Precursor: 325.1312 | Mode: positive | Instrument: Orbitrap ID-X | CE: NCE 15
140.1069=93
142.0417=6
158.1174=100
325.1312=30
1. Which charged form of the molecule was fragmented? [M+H]+
2. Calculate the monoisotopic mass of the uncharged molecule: 324.1241
3. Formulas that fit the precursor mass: C16H21ClN2O3 (-0.5 ppm), C10H16N10OS (+3.1 ppm), C12H22FN2O5P (-3.4 ppm), C10H21F4N2O3P (+4.1 ppm), C9H18ClFN8O2 (+4.3 ppm); 22 CHNOPSFCl formulas within 5 ppm
4. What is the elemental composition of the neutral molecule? C16H21ClN2O3
5. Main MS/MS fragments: 158.1174 C8H16NO2+, 142.0417 C7H9ClN+, 140.1069 C8H14NO+
6. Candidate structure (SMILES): N(Cc1cccc(Cl)c1)C(=O)N1CCCCC1CCC(=O)O
